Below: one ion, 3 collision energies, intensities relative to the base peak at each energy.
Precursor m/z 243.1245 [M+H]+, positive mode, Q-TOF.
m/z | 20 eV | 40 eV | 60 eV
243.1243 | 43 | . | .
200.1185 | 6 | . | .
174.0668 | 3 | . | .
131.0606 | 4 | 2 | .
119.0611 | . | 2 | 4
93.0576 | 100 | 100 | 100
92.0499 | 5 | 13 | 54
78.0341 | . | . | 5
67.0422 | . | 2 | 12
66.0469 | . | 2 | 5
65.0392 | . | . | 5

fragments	93.0576 C6H7N+; 92.0499 C6H6N+
formula	C13H14N4O
smiles	CCCc1nc(C#N)c(NCc2cccnc2)o1
